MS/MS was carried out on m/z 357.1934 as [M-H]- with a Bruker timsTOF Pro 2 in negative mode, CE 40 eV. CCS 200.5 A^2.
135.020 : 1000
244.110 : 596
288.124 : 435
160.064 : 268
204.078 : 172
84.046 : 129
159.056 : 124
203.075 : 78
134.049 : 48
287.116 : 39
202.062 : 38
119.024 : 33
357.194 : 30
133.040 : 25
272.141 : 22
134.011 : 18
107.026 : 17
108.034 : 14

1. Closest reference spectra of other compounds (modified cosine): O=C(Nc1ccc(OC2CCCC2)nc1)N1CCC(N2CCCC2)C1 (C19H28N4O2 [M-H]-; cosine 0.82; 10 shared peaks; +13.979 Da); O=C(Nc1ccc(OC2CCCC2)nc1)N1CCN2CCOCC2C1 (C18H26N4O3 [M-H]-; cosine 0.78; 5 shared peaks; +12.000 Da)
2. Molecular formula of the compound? C19H26N4O3
3. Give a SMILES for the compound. O=C(Nc1ccc(OC2CCCC2)nc1)N1CCC(N2CCCC2=O)C1
